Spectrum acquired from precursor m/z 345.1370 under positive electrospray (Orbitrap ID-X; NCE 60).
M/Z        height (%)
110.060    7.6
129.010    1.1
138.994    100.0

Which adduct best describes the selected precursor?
[M+H]+
State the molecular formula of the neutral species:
C19H21ClN2O2
Main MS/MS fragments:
138.994 C7H4ClO+, 110.060 C6H8NO+
Give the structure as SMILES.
Cc1cccnc1OCC1CCN(C(=O)c2ccccc2Cl)CC1
